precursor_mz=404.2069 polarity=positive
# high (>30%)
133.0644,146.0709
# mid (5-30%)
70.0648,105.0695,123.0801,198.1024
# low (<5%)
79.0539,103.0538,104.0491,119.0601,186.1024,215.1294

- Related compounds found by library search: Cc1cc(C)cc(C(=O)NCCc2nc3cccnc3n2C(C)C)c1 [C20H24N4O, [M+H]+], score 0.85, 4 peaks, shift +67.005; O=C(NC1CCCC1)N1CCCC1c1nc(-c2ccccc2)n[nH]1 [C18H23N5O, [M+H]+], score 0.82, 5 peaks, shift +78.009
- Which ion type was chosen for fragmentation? [M+H]+
- Which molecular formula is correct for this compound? C23H25N5O2
- What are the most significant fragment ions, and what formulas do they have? 198.1024 C12H12N3+; 146.0709 C8H8N3+; 133.0644 C9H9O+; 105.0695 C8H9+; 70.0648 C4H8N+
- Count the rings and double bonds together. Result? 14
- Can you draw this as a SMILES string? c1ccccc1-c1n[nH]c(C2CCCN2C(=O)CNC(=O)c2cc(C)cc(C)c2)n1
- MS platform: Orbitrap ID-X
- CE: NCE 60%
